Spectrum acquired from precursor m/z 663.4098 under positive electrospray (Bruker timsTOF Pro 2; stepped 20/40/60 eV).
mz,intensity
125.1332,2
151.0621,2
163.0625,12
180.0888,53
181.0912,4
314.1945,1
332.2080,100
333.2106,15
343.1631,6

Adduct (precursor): [2M+H]+
Based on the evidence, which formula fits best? C17H25N5O2
Write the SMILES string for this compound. CC(C)C1CCC(C(=O)NCCc2nnc3c(=O)[nH]ccn23)CC1
